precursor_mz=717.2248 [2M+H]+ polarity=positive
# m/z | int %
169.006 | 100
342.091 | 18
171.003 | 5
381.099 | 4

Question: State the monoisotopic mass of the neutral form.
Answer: 358.1084
Question: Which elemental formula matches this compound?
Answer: C19H19ClN2O3
Question: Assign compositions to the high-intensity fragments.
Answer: 169.006 C8H6ClO2+
Question: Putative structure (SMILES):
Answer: COc1cc(Cl)ccc1C(=O)N(Cc1cccc(C(N)=O)c1)C1CC1
Question: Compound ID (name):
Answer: N-[(3-carbamoylphenyl)methyl]-4-chloro-N-cyclopropyl-2-methoxybenzamide
Question: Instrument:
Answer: Bruker timsTOF Pro 2
Question: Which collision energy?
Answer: 60 eV
Question: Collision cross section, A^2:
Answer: 247.3
